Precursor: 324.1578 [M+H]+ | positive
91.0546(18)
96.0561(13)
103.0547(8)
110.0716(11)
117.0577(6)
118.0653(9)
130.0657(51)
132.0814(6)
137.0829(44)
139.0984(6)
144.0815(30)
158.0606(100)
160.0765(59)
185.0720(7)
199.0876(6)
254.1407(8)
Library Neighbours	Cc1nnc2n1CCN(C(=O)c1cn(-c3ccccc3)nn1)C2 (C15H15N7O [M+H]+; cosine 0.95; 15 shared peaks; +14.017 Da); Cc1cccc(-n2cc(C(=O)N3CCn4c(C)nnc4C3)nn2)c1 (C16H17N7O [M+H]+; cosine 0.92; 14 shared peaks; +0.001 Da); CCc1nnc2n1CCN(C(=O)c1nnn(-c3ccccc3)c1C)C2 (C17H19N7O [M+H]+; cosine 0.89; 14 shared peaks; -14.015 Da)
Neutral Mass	323.1495
Formula	C16H17N7O
Smiles	Cc1ccc(-n2cc(C(=O)N3CCn4c(C)nnc4C3)nn2)cc1
Instrument	Bruker timsTOF Pro 2
Collision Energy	40 eV
